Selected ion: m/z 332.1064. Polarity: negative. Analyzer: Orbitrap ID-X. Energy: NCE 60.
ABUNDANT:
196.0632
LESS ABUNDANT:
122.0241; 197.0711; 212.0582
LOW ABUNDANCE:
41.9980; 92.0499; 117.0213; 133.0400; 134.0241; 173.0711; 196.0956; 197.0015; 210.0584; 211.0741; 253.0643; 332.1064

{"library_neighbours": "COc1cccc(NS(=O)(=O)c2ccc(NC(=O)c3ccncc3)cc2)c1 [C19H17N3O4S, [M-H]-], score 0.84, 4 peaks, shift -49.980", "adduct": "[M-H]-", "formula": "C16H19N3O3S", "precursor_ion": "C16H18N3O3S-", "groups": "amide, sulfonamide, benzene ring, pyridine", "smiles": "CC(C)(C)NS(=O)(=O)c1ccc(NC(=O)c2ccncc2)cc1"}
